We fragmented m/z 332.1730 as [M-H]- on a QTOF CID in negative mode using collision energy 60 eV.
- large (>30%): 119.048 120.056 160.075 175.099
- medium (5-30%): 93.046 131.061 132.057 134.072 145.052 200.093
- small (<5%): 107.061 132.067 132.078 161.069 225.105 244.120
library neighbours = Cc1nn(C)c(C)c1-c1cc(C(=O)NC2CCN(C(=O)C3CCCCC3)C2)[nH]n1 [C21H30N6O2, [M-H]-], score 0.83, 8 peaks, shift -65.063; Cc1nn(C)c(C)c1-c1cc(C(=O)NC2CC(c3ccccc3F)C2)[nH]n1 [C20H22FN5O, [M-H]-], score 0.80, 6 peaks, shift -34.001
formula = C16H23N5O3
rdbe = 8
smiles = COC1CCOCC1NC(=O)c1cc(-c2c(C)nn(C)c2C)n[nH]1
